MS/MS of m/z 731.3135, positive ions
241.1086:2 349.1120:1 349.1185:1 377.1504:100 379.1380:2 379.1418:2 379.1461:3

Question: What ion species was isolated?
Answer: [2M+Na]+
Question: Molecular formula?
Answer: C17H26N2O4S
Question: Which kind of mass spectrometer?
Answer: Bruker timsTOF Pro 2
Question: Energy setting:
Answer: 60 eV
Question: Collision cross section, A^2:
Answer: 262.4
